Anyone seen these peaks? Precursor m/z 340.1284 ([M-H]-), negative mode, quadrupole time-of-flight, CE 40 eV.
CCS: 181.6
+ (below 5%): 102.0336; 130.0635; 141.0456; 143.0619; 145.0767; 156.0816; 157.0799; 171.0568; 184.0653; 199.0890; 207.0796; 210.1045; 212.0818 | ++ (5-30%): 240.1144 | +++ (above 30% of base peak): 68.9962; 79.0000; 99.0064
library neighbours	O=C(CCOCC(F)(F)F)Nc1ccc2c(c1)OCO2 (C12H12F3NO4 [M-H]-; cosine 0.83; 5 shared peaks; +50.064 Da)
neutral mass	341.1351
formula	C16H18F3N3O2
name	N-(3,5-dimethyl-1-phenyl-1H-pyrazol-4-yl)-3-(2,2,2-trifluoroethoxy)propanamide
smiles	Cc1nn(-c2ccccc2)c(C)c1NC(=O)CCOCC(F)(F)F
